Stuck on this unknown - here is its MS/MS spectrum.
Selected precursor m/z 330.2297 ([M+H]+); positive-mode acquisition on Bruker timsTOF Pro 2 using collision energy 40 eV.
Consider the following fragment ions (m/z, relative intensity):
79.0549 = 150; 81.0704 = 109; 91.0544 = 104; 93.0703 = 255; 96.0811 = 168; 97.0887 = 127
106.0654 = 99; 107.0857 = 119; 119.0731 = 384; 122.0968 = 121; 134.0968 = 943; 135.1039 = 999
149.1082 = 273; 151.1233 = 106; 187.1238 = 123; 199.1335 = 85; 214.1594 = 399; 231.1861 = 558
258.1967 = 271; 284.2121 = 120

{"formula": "C18H27N5O", "smiles": "CC(C)c1cccc(CNC2CCCCC2n2cc(CO)nn2)n1"}
